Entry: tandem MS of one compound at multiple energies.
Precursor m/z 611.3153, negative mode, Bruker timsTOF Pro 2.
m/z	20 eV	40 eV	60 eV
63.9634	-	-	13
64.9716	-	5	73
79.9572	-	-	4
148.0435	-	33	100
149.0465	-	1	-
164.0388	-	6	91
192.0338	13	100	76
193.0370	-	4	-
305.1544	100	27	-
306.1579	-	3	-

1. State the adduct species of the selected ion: [2M-H]-
2. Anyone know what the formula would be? C13H26N2O4S
3. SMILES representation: CCC(C)C(NS(=O)(=O)N(C)C1CCCCC1)C(=O)O
